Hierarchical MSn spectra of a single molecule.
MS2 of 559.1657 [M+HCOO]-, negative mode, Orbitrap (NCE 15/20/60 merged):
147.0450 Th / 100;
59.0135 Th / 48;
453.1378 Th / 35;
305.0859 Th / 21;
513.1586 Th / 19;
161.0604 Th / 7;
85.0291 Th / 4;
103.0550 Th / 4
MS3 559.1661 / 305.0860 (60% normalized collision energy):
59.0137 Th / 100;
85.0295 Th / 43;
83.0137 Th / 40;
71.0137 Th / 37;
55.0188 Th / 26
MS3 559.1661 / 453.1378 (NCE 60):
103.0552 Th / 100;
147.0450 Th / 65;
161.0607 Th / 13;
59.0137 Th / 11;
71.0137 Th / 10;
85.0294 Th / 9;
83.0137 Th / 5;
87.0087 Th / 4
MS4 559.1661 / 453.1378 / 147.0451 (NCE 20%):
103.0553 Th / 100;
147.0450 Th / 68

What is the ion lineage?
C24H31O15-, minus C12H14O6 gives C12H17O9-
C24H31O15-, minus C3H6O4 gives C21H25O11-, minus C12H18O9 gives C9H7O2-
formula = C23H30O13
class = Phenylpropanoids and polyketides > Cinnamic acids and derivatives > Cinnamic acid esters
smiles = CC(=O)OC1C(CO)OC(CO)(OC2OC(COC(=O)C=Cc3ccccc3)C(O)C(O)C2O)C1O
